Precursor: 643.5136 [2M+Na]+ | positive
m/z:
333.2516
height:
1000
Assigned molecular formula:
C18H34N2O2
MS2 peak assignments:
333.2516 C18H34N2NaO2+
Instrument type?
Bruker timsTOF Pro 2
CE:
40 eV
CCS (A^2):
255.6
